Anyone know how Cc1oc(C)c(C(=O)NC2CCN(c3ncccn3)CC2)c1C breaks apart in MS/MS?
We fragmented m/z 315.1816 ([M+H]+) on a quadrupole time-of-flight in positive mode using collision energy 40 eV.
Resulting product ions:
- major (>30%): 137.060 [C8H9O2+]
- moderate (5-30%): 95.050 [C6H7O+]	109.065 [C7H9O+]
- minor (<5%): 108.056 [C5H6N3+]	134.072 [C7H8N3+]	162.103 [C9H12N3+]
Collision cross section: 175.3
